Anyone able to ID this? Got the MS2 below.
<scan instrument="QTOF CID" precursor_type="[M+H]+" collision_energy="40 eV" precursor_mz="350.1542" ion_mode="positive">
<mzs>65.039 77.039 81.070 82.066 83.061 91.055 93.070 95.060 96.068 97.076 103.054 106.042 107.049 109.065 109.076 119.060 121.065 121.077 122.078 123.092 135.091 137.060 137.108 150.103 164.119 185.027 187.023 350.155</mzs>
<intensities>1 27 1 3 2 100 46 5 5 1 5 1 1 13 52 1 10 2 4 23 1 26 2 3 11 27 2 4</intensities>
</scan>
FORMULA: C17H23N3O3S
NAME: 1-(2-methoxy-5-methylbenzenesulfonyl)-4-(1-methyl-1H-pyrazol-5-yl)piperidine
SMILES: COc1ccc(C)cc1S(=O)(=O)N1CCC(c2ccnn2C)CC1
